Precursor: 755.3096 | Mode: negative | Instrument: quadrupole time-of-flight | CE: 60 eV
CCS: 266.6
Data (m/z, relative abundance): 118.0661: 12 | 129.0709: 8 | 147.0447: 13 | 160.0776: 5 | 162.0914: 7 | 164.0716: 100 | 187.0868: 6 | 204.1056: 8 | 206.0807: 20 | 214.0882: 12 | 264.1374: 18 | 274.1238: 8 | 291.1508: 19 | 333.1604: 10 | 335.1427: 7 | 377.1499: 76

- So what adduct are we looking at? [2M-H]-
- What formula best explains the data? C22H22N2O4
- Assigned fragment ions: 377.1499 C22H21N2O4-; 206.0807 C11H12NO3-; 164.0716 C9H10NO2-
- Enter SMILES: O=C(O)C(Cc1ccccc1)NC(=O)CC1c2ccccc2C=CN1C(C)=O
